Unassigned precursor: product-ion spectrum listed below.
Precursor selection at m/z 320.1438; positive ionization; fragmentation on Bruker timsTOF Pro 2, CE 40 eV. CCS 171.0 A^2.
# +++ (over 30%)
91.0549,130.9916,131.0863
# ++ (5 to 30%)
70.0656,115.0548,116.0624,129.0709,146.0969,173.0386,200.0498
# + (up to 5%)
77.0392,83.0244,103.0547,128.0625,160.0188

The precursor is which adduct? [M+H]+
What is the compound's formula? C16H21N3O2S
Enter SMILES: CC(C)n1cc(S(=O)(=O)N2CCCC2c2ccccc2)cn1
